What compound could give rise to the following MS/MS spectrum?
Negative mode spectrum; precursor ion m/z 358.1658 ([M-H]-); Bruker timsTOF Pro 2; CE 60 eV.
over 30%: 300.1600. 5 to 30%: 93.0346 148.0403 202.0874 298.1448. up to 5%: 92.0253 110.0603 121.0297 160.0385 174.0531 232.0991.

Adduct [M-H]- -> M = 358.1658 + 1.0073 = 359.1731 Da
Of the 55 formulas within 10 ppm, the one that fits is C20H25NO5 (-0.5 ppm, RDBE 9).
Annotated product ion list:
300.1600 C18H22NO3-, loss of C2H2O2
298.1448 C18H20NO3-, loss of acetic acid (C2H4O2)
232.0991 C13H14NO3-, loss of C7H10O2
202.0874 C12H12NO2-, loss of C8H12O3
148.0403 C8H6NO2-, loss of C12H18O3
121.0297 C7H5O2-, loss of C13H19NO3
93.0346 C6H5O-, loss of C14H19NO4
92.0253 C6H4O-, loss of C14H20NO4
Possible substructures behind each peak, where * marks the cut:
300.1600 *Oc1cccc(C(=O)N2CC3(CCOCC3)C3CCCC32)c1
298.1448 *Oc1cccc(C(=O)N2CC3(CCOCC3)C3CCCC32)c1
121.0297 *Oc1cccc(C(*)=O)c1
93.0346 *Oc1cccc(*)c1
Everything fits rac-2-(3-{[(3aR,6aR)-hexahydro-1H-spiro[cyclopenta[b]pyrrole-3,4'-oxan]-1-yl]carbonyl}phenoxy)acetic acid, C20H25NO5, SMILES O=C(O)COc1cccc(C(=O)N2CC3(CCOCC3)C3CCCC32)c1.
